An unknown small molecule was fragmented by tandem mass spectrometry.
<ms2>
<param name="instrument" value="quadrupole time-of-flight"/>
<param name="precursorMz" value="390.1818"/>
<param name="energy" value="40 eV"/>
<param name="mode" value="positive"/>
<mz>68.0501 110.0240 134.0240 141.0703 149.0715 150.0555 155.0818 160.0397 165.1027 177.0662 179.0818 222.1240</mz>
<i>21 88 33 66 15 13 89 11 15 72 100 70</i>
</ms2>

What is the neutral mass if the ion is [M+H]+? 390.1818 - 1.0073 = 389.1745 Da.
Within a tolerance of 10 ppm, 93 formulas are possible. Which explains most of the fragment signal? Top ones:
C20H24FN3O4 -1.4 ppm, 100%
C23H23N3O3 +1.5 ppm, 100%
C13H21F2N9O3 +2.5 ppm, 100%
C17H24N7O2P +4.1 ppm, 100%
Tied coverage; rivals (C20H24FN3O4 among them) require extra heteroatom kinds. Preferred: C23H23N3O3, +1.5 ppm, RDBE 14.
Explained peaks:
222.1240 C11H16N3O2+, loss of C12H8O
179.0818 C9H11N2O2+, loss of C14H13NO
177.0662 C9H9N2O2+, loss of C14H15NO
155.0818 C7H11N2O2+, loss of C16H13NO
141.0703 C11H9+, loss of C12H15N3O3
134.0240 C7H4NO2+, loss of C16H20N2O
110.0240 C5H4NO2+, loss of C18H20N2O
Result: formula C23H23N3O3, SMILES c1ccc2ccc(CC(=O)N3CC4CC3C4c3ocnc3C(=O)N(C)C)cc2c1
